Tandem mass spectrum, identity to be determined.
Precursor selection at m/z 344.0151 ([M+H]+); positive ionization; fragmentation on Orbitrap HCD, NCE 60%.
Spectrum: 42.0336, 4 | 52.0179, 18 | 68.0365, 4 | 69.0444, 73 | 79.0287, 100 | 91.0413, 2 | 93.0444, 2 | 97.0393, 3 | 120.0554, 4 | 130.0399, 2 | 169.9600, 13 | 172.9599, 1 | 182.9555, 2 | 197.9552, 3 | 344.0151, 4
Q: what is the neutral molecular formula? C14H10BrN5O
Please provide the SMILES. O=C(Nc1cccc(Br)c1)c1ccc(-n2ccnc2)nn1
